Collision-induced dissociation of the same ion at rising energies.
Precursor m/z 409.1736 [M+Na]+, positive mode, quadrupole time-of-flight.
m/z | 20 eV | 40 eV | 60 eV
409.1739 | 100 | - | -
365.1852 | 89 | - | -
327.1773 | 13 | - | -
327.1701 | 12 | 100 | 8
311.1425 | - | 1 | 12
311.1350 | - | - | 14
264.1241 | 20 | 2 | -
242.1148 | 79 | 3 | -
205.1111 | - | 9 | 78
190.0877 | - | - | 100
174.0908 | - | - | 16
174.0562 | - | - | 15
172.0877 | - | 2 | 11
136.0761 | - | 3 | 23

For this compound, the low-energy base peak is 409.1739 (C21H26N2NaO5+) and the high-energy base peak is 190.0877 (C11H12NO2+).
Formula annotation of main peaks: 365.1852 C20H26N2NaO3+, 264.1241 C14H18NO4+, 242.1148 C13H17NNaO2+, 205.1111 C12H15NO2+, 190.0877 C11H12NO2+, 174.0562 C10H8NO2+, 136.0761 C8H10NO+. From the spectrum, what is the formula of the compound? C21H26N2O5. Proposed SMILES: COc1cc2c(cc1OC)C(CC(=O)O)N(Cc1noc3c1CCCC3)CC2.
